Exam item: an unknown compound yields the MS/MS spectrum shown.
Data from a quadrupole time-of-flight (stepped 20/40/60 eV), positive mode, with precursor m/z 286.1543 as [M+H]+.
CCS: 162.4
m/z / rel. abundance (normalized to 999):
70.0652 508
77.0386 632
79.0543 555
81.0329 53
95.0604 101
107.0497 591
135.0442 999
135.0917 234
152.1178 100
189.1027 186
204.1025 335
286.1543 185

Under [M+H]+, neutral M equals 286.1543 - 1.0073 = 285.1470 Da.
21 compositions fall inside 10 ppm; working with C16H19N3O2 (-2.5 ppm; RDBE 9).
Formulas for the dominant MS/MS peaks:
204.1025 C12H14NO2+, loss of C4H6N2
189.1027 C11H13N2O+, loss of C5H7NO
135.0917 C8H11N2+, loss of C8H9NO2
135.0442 C8H7O2+, loss of C8H13N3
107.0497 C7H7O+, loss of C9H13N3O
95.0604 C5H7N2+, loss of C11H13NO2
79.0543 C6H7+, loss of C10H13N3O2
77.0386 C6H5+, loss of C10H15N3O2
70.0652 C4H8N+, loss of C12H12N2O2; pyrrolinium (proline/pyrrolidine immonium)
Fragments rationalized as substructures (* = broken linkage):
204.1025 *C1CCCN1C(=O)C1CC1c1ccco1
135.0917 *CCCC(*)c1cnn(C)c1
135.0442 *C(=O)C1CC1c1ccco1
107.0497 *C1CC1c1ccco1
The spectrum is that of 4-{1-[2-(furan-2-yl)cyclopropanecarbonyl]pyrrolidin-2-yl}-1-methyl-1H-pyrazole, C16H19N3O2, SMILES Cn1cc(C2CCCN2C(=O)C2CC2c2ccco2)cn1.
